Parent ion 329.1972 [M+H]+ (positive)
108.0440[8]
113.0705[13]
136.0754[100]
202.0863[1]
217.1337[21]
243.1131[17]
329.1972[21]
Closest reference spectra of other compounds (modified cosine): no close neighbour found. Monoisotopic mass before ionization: 328.1899. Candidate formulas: C18H24N4O2 (0.0 ppm), C10H26ClFN8O (-0.9 ppm), C11H21FN10O (+4.7 ppm), C15H30F2O3S (+4.7 ppm); 16 CHNOPSFCl formulas within 5 ppm. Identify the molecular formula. C18H24N4O2. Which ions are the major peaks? 136.0754 C8H10NO+, 113.0705 C5H9N2O+, 108.0440 C6H6NO+. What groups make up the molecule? amide; tertiary amine; pyridine; piperazine. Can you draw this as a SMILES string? CCOc1ccc(CN2CCN(C(=O)c3cccn3C)CC2)cn1. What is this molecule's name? 1-[(6-ETHOXYPYRIDIN-3-YL)METHYL]-4-(1-METHYL-1H-PYRROLE-2-CARBONYL)PIPERAZINE. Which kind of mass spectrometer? Orbitrap ID-X. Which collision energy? NCE 15.
